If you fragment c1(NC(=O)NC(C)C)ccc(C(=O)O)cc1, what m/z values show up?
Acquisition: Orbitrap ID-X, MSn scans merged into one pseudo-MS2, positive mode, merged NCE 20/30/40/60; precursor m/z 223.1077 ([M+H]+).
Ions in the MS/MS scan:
(51.0229, 33)
(65.0385, 20)
(77.0384, 16) C6H5+
(94.0649, 100) C6H8N+
(95.0490, 44) C6H7O+
(120.0443, 24) C7H6NO+
(138.0548, 47) C7H8NO2+
(223.1075, 39) C11H15N2O3+
